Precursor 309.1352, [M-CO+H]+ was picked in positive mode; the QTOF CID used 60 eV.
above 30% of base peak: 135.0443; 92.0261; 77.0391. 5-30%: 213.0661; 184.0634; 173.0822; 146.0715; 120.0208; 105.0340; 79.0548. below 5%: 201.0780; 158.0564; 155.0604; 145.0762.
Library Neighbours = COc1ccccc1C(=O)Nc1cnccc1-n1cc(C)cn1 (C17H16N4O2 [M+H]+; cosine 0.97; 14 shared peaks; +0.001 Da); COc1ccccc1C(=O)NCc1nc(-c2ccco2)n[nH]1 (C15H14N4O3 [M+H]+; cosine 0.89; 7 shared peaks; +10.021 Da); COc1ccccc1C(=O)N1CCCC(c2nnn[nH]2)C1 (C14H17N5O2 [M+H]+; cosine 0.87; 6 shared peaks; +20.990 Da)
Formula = C17H21ClN2O3
Fragments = 145.0762 C9H9N2+; 105.0340 C7H5O+; 79.0548 C6H7+; 77.0391 C6H5+
Diagnostic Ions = 77.0391 = phenyl
Smiles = COCC(=O)NC1CN(C(=O)C2(Cc3ccccc3Cl)CC2)C1
